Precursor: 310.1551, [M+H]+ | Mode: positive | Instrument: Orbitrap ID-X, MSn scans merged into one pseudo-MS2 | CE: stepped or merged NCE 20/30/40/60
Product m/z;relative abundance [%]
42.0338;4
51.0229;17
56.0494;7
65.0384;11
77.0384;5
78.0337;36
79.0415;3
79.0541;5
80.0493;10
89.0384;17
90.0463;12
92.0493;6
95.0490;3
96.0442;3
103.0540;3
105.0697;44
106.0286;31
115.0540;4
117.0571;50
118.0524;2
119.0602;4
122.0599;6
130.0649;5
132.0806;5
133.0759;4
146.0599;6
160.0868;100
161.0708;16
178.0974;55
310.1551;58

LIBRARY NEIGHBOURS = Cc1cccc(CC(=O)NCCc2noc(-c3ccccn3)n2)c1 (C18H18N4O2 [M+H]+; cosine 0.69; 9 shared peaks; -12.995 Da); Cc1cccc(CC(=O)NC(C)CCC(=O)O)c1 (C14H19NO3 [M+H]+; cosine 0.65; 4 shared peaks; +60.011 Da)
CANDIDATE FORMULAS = C18H19N3O2 (+0.3 ppm), C10H23N5O4S (+2.4 ppm), C12H25Cl2N5 (-2.8 ppm), C13H19F4N3O (+4.5 ppm); 13 CHNOPSFCl formulas within 5 ppm
FORMULA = C18H19N3O2
FRAGMENTS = 178.0974 C9H12N3O+; 160.0868 C9H10N3+; 117.0571 C8H7N+
SMILES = Cc1ccc(CC(=O)N2N=C(C)CC2(O)c2cccnc2)cc1
